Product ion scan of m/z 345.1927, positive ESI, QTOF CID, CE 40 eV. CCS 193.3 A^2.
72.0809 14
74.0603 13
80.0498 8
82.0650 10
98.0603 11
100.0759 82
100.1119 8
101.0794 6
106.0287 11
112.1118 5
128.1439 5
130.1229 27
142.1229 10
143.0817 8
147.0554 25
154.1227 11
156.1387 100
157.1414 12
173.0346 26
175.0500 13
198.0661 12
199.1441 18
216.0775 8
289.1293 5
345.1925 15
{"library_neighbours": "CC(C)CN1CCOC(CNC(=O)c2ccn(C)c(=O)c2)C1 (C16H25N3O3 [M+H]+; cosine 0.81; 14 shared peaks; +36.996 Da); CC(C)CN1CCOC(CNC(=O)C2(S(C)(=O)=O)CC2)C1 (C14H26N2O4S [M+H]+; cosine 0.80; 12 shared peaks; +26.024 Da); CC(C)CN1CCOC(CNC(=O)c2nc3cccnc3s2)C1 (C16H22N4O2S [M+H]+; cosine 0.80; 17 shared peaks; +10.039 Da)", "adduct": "[M+H]+", "candidate_formulas": "C18H24N4O3 (+1.7 ppm), C13H30FN2O5P (-6.4 ppm), C14H20N10O (+9.5 ppm); 43 CHNOPSFCl formulas within 10 ppm", "formula": "C18H24N4O3", "diagnostic_ions": "100.0759 = methylene-morpholinium", "smiles": "CC(C)CN1CCOC(CNC(=O)c2cc(-c3cccnc3)on2)C1"}
